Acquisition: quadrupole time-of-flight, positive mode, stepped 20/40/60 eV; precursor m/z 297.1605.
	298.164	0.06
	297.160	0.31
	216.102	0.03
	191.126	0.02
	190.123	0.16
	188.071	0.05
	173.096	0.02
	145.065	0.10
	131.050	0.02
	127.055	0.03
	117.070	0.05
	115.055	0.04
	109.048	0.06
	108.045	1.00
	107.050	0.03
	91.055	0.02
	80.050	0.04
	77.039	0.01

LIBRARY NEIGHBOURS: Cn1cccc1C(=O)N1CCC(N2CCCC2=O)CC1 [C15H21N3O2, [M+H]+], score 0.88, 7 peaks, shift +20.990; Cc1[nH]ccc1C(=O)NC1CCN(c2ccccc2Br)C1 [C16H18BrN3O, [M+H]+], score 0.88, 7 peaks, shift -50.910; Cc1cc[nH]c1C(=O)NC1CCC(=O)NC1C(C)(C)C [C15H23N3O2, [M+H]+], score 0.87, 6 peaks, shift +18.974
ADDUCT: [M+H]+
NEUTRAL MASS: 296.1525
FORMULA: C18H20N2O2
GROUPS: amide; benzene ring; pyrrolidine
SMILES: Cc1[nH]ccc1C(=O)N1CCC2(CCc3ccccc3O2)C1
